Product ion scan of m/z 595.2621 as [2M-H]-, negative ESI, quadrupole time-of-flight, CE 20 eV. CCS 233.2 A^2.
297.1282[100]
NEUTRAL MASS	298.1351
FORMULA	C14H22N2O3S
